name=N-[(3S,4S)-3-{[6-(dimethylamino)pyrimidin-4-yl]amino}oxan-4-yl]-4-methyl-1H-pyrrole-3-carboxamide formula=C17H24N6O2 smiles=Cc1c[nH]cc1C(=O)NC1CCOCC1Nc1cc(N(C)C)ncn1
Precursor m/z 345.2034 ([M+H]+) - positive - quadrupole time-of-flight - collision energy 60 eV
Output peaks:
pic 80.050 / 12 [C5H6N+]
pic 95.061 / 15 [C5H7N2+]
pic 108.045 / 100 [C6H6NO+]
pic 139.099 / 29 [C6H11N4+]
pic 151.099 / 16 [C7H11N4+]
pic 165.115 / 19 [C8H13N4+]
pic 191.130 / 26 [C10H15N4+]
pic 221.141 / 18 [C11H17N4O+]
Collision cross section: 184.5
